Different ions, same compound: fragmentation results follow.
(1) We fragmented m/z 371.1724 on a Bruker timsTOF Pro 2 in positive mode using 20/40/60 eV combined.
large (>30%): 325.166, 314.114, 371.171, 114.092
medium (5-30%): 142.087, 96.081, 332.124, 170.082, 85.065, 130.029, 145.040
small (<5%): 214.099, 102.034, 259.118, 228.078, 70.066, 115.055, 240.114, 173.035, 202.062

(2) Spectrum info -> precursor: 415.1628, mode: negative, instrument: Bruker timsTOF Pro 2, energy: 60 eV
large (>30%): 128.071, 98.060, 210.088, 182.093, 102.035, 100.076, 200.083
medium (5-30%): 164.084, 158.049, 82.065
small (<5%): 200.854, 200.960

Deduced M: 370.1651 from 371.1724 as [M+H]+; 370.1646 from 415.1628 as [M+HCOO]-.
{"formula": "C19H22N4O4", "fragments": "from the [M+HCOO]- precursor, 210.088 C9H12N3O3-; 182.093 C8H12N3O2-; 128.071 C6H10NO2-; 102.035 C7H4N-; 98.060 C5H8NO-", "name": "3-{5-[(3-hydroxy-2-oxoazepan-1-yl)methyl]-1,2,4-oxadiazol-3-yl}-N-(prop-2-en-1-yl)benzamide", "smiles": "C=CCNC(=O)c1cccc(-c2noc(CN3CCCCC(O)C3=O)n2)c1"}
